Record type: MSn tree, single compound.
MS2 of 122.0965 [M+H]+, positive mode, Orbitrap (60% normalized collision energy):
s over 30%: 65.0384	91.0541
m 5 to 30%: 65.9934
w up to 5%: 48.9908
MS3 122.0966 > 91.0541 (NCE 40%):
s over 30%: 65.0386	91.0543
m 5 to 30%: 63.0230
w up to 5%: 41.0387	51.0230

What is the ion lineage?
C8H12N+ -(CH5N)-> C7H7+
formula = C8H11N
class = Benzene and substituted derivatives / Phenylmethylamines
smiles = c1cccc(CNC)c1
name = N-methylbenzylamine
